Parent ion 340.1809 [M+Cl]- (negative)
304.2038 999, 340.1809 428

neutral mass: 305.2103
candidate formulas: C14H28FN3O3 (+0.1 ppm), C15H32NO3P (-1.6 ppm), C10H27N9S (+1.6 ppm), C16H32ClNO2 (-2.2 ppm), C17H27N3O2 (+3.8 ppm)
formula: C17H27N3O2
fragments: 304.2038 C17H26N3O2-
smiles: C1CCCC(n2c(=O)cc(NC)n(C3CCCCC3)c2=O)C1
instrument: Orbitrap ID-X
collision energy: NCE 15%
